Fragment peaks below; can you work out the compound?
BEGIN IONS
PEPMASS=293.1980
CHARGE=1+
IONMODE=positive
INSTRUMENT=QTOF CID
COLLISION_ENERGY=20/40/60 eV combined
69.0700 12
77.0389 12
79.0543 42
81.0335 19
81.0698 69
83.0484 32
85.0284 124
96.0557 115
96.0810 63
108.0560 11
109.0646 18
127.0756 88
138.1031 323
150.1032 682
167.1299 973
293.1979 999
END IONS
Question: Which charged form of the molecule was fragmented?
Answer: [M+H]+
Question: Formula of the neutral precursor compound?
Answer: C15H24N4O2
Question: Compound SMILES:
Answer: O=C(CCC1CCCO1)NCc1nnc2n1CCCCC2
